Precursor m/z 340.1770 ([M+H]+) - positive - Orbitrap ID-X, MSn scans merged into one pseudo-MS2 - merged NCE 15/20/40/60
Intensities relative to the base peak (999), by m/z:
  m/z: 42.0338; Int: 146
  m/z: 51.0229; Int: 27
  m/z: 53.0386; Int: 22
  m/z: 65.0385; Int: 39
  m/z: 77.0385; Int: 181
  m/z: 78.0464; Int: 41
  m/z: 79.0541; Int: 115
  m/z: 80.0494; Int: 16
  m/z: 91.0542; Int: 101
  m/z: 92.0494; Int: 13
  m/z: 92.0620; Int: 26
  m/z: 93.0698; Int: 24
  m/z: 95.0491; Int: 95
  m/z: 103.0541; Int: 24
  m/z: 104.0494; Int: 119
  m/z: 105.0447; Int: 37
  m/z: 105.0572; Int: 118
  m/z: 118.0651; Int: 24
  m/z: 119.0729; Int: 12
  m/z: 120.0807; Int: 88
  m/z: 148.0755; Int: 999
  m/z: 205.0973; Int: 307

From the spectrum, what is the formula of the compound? C18H21N5O2. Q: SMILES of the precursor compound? CCn1cccc1-c1noc(CNC(=O)c2ccc(N(C)C)cc2)n1.
